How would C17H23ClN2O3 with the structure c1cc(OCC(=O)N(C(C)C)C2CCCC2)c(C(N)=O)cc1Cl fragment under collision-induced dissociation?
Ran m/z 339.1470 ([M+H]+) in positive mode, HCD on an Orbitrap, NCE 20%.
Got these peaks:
+++ (over 30%): 212.0111 254.0579 322.1206 339.1460
++ (5 to 30%): 126.1276 271.0845 280.0741 297.1006
+ (up to 5%): 168.1378 179.0705 184.0159 187.0613 194.0004
